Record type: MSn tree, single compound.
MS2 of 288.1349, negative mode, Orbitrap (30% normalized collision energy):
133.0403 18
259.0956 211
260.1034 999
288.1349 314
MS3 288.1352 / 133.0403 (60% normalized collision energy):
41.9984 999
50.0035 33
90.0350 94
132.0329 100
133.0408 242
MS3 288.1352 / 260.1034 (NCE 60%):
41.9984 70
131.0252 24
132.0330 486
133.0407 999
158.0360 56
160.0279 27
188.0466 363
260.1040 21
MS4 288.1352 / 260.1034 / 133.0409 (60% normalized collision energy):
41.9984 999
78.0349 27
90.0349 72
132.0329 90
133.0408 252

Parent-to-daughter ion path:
C15H18N3O3-, minus C8H13NO2 gives C7H5N2O-
C15H18N3O3-, minus C2H4 gives C13H14N3O3-, minus C6H9NO2 gives C7H5N2O-
adduct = [M-H]-
formula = C15H19N3O3
smiles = O(CC)c1nc2ccc(C(=O)NCC3CCCO3)cc2[nH]1
